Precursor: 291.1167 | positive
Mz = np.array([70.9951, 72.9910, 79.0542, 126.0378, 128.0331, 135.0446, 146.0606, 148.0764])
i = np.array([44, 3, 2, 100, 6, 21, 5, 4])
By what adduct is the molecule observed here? [M+H]+
Uncharged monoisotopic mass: 290.1089
Molecular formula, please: C15H18N2O2S
Which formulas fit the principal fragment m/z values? 148.0764 C9H10NO+, 146.0606 C9H8NO+, 135.0446 C8H7O2+, 126.0378 C6H8NS+
Please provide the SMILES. CCc1nc(CN(C)Cc2ccccc2C(=O)O)cs1
Instrument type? Bruker timsTOF Pro 2
Which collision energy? 40 eV
Collision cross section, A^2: 163.3
